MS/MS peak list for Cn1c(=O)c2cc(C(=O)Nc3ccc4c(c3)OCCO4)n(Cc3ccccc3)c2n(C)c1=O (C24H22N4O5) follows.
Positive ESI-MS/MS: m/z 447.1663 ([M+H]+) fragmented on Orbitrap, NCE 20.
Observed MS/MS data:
productMz: 91.0538; relInt: 32.5
productMz: 105.0695; relInt: 11.6
productMz: 224.0665; relInt: 10.3
productMz: 242.1174; relInt: 63.6
productMz: 270.1235; relInt: 100.0
productMz: 447.1661; relInt: 50.9
